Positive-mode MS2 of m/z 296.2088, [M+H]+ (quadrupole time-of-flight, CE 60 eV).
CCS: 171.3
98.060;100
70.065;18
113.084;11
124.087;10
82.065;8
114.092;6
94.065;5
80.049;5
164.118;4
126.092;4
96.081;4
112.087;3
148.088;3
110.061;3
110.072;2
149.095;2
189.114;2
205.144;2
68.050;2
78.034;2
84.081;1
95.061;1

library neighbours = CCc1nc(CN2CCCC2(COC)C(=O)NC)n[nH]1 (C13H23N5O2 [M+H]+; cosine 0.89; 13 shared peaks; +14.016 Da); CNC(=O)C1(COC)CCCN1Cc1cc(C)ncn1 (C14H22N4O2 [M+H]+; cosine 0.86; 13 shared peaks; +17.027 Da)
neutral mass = 295.2008
formula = C14H25N5O2
smiles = CNC(=O)C1(COC)CCCN1Cc1n[nH]c(C(C)C)n1
name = 2-(methoxymethyl)-N-methyl-1-{[5-(propan-2-yl)-1H-1,2,4-triazol-3-yl]methyl}pyrrolidine-2-carboxamide
